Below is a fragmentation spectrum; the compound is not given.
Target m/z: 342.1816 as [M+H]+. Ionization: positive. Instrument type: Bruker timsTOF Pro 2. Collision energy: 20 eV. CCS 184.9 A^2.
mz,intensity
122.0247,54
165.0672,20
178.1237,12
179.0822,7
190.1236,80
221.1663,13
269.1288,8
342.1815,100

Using [M+H]+, the arithmetic 342.1816 - 1.0073 gives 341.1743 Da for M.
Note: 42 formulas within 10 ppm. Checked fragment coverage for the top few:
C19H23N3O3 +1.1 ppm, 100%
C14H24ClN7O +3.6 ppm, 100%
C13H24N7O2P +4.1 ppm, 100%
C12H20FN9O2 +5.6 ppm, 100%
Equal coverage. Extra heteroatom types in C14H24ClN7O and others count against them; C19H23N3O3 stands (+1.1 ppm, RDBE 10).
Fragment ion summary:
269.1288 C16H17N2O2+, loss of C3H7NO
221.1663 C13H21N2O+, loss of C6H3NO2
190.1236 C12H16NO+, loss of C7H8N2O2
179.0822 C9H11N2O2+, loss of C10H13NO
178.1237 C11H16NO+, loss of C8H8N2O2
165.0672 C8H9N2O2+, loss of C11H15NO
122.0247 C6H4NO2+, loss of C13H20N2O
Substructures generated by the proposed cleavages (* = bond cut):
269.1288 *C(CN(C)C(=O)c1ccc(O)nc1)C(*)c1ccccc1
221.1663 *N(C)CC1OCCN(C)C1c1ccccc1
190.1236 *CC1OCCN(C)C1c1ccccc1
179.0822 *C(*)CN(C)C(=O)c1ccc(O)nc1
Match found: C19H23N3O3 / CN(CC1OCCN(C)C1c1ccccc1)C(=O)c1ccc(O)nc1
Stereochemistry: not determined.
